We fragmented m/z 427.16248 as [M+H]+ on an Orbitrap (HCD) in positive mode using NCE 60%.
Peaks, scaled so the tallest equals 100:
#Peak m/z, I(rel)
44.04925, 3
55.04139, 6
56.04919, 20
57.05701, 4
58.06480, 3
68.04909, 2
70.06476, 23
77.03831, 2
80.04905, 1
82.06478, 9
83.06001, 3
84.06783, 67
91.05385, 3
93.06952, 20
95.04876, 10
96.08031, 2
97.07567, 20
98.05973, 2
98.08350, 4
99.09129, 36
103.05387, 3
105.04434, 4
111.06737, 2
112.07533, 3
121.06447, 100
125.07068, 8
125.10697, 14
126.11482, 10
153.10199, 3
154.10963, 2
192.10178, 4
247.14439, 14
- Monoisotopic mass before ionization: 426.1571
- PRECURSOR_FORMULA: C21H24ClN6O2+
- what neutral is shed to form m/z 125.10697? C14H11ClN4O2
- State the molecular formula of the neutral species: C21H23ClN6O2
- Structure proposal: CC(Oc1ccccc1)C(=O)N1CCN(Cc2nnnn2-c2ccc(Cl)cc2)CC1
